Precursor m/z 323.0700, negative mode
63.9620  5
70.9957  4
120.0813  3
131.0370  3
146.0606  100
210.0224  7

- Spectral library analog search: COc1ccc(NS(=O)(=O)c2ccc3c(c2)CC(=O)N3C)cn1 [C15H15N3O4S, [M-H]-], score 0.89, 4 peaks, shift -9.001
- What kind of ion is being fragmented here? [M-H]-
- What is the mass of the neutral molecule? 324.0780
- Top-ranked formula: C14H16N2O5S
- Main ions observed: 210.0224 C9H8NO3S-; 146.0606 C9H8NO-; 63.9620 O2S-
- SMILES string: CN1C(=O)Cc2cc(S(=O)(=O)N3CCCC3C(=O)O)ccc21
- Instrument: Orbitrap ID-X
- CE: NCE 60
